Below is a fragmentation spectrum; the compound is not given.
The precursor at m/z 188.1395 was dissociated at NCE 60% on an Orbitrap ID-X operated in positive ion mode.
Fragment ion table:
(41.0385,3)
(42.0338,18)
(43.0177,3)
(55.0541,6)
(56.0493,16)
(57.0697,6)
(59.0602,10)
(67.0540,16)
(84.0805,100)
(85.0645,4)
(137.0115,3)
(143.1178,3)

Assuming [M+H]+, subtracting the adduct gives 188.1395 - 1.0073 = 187.1322 Da for the neutral.
With 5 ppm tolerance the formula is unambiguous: C8H17N3O2 (+0.8 ppm, RDBE 2).
Given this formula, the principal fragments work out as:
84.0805 C5H10N+, loss of C3H8N2O2
67.0540 C5H7+, loss of C3H11N3O2
59.0602 C2H7N2+, loss of C6H11NO2
56.0493 C3H6N+, loss of C5H12N2O2
42.0338 C2H4N+, loss of C6H14N2O2
For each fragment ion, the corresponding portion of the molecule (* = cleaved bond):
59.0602 *N=C(C)N
Compound: (2S)-2-amino-6-(ethanimidoylamino)hexanoic acid. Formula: C8H17N3O2. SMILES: C(CCN=C(C)N)CC(N)C(=O)O.
Class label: Organic acids and derivatives > Carboxylic acids and derivatives > Amino acids, peptides, and analogues
